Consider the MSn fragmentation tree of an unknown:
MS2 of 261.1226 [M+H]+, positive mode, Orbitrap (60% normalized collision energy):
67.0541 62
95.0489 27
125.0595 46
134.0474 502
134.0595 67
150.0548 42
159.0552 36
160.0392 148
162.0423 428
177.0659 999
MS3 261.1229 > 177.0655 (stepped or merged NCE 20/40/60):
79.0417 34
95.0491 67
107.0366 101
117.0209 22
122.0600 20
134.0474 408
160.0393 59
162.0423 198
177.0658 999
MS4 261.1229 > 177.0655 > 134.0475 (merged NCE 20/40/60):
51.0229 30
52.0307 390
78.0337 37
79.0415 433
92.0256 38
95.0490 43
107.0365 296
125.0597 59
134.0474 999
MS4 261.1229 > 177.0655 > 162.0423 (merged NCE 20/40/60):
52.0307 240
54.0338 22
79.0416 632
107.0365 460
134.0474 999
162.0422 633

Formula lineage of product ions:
C14H17N2O3+ -(C5H8O)-> C9H9N2O2+ -(C2H3O)-> C7H6N2O+
C14H17N2O3+ -(C5H8O)-> C9H9N2O2+ -(CH3)-> C8H6N2O2+
1. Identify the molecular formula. C14H16N2O3
2. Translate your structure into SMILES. COc1ccc2c(=O)n(CC3(O)CCC3)cnc2c1
